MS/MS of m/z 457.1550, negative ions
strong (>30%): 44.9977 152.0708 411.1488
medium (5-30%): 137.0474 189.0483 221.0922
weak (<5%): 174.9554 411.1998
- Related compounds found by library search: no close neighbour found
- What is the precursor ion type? [M+HCOO]-
- Candidate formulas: C21H24N4O3S (-0.3 ppm), C11H28ClF2N6O4P (+0.4 ppm), C20H26ClFN2O4 (+0.7 ppm), C9H24F4N10S2 (+1.2 ppm), C16H30ClF4O3P (+2.6 ppm); 79 CHNOPSFCl formulas within 5 ppm
- Proposed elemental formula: C21H24N4O3S
- Annotated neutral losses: CH2O2 (formic acid from the adduct) to 411.1488
- Substructure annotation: methoxy; urea; benzene ring; thiophene; pyrazole
- In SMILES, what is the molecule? C1(c2cc(-c3ccsc3)nn2CCNC(=O)Nc2cccc(OC)c2OC)CC1
- MS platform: Orbitrap ID-X
- Which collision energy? 20% (normalized)
